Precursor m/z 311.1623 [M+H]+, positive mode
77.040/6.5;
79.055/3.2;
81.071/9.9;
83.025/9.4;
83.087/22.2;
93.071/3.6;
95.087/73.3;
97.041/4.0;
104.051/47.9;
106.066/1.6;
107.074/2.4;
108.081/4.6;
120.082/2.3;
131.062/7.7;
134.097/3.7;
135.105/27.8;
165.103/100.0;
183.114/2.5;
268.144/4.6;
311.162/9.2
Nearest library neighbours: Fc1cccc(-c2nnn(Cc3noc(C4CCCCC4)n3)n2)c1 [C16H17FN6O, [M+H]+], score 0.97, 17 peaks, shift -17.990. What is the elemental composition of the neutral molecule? C16H18N6O. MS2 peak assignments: 165.103 C9H13N2O+; 131.062 C8H7N2+; 83.087 C6H11+; 83.025 C3H3N2O+; 81.071 C6H9+. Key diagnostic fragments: 77.040 = phenyl. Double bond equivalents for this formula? 11. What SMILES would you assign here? C(c1noc(C2CCCCC2)n1)n1nnc(-c2ccccc2)n1. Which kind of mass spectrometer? Bruker timsTOF Pro 2. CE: 40 eV. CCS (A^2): 182.6.
